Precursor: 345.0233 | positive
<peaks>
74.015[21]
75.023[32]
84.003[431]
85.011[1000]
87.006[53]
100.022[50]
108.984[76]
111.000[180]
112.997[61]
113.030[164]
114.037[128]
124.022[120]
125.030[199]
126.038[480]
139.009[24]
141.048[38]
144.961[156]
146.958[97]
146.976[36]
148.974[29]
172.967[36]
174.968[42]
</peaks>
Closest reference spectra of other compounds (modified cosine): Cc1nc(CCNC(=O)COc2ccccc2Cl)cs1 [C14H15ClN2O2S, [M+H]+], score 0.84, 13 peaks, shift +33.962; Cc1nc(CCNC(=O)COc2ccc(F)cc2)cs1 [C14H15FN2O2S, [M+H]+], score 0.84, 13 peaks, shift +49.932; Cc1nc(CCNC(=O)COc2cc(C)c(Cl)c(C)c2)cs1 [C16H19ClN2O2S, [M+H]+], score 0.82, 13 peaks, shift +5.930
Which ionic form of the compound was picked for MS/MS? [M+H]+
Possible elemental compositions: C17H7ClF2N2O2 (-1.1 ppm), C14H10F2O6S (-1.7 ppm), C14H14Cl2N2O2S (+2.1 ppm), C7H11Cl2FN8OS (+6.6 ppm), C13H3ClF2N8 (+6.7 ppm); 143 CHNOPSFCl formulas within 10 ppm
Composition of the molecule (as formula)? C14H14Cl2N2O2S
Write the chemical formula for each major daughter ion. 144.961 C6H3Cl2+, 126.038 C6H8NS+, 125.030 C6H7NS+, 113.030 C5H7NS+, 111.000 C6H4Cl+
Identify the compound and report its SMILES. Cc1nc(CCNC(=O)COc2cc(Cl)ccc2Cl)cs1
Which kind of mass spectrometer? Bruker timsTOF Pro 2
Energy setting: 60 eV
CCS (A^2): 179.0
